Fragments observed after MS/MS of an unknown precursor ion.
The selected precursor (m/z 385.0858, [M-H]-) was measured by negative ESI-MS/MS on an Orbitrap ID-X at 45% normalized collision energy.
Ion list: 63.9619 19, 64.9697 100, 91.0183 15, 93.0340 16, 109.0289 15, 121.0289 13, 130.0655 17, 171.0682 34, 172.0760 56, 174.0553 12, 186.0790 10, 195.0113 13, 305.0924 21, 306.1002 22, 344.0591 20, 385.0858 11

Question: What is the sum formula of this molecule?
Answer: C19H18N2O5S
Question: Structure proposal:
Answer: S(=O)(=O)(NCc1ccc2c(c1)OCO2)c1ccc(-c2c(C)noc2C)cc1
Question: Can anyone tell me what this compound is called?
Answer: N-[(2H-1,3-BENZODIOXOL-5-YL)METHYL]-4-(3,5-DIMETHYL-1,2-OXAZOL-4-YL)BENZENE-1-SULFONAMIDE
